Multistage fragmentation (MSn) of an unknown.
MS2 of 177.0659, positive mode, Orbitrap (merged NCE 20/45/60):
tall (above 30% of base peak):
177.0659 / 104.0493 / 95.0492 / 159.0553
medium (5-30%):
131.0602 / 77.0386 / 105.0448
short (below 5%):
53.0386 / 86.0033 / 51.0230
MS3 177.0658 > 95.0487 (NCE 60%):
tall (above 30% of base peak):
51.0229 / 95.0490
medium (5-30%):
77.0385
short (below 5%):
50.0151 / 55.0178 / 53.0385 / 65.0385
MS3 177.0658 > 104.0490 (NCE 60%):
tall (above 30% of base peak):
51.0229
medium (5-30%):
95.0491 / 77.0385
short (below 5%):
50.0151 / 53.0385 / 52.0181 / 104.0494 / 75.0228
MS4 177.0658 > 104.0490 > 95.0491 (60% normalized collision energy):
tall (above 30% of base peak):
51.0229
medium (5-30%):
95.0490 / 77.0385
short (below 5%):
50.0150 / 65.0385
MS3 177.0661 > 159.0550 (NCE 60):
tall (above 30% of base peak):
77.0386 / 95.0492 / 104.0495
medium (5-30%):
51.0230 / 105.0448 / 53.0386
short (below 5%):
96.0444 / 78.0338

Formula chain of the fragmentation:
C9H9N2O2+ -(H2O)-> C9H7N2O+
PRECURSOR_TYPE: [M+H]+. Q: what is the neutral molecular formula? C9H8N2O2. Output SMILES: Cc1cc(C(=O)O)c2[nH]ncc2c1.
